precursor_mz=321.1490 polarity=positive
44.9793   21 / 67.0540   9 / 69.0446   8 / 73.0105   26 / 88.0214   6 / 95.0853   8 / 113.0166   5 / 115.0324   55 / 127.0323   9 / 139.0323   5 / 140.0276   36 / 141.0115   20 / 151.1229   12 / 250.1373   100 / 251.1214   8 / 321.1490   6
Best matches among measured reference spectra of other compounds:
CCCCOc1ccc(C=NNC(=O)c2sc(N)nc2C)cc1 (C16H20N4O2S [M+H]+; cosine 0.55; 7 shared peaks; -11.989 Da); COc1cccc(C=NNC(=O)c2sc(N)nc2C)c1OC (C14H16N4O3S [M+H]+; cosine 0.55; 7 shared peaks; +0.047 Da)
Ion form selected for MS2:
[M+H]+
Monoisotopic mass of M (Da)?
320.1419
Composition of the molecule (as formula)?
C14H20N6OS
Product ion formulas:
141.0115 C5H5N2OS+; 127.0323 C5H7N2S+; 115.0324 C4H7N2S+; 95.0853 C7H11+; 67.0540 C5H7+
Structure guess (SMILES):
Cc1cnc(NC(=O)CC2(Cn3cnnn3)CCCCC2)s1
Which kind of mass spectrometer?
Orbitrap ID-X, MSn scans merged into one pseudo-MS2
CE:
merged NCE 20/30/40/60
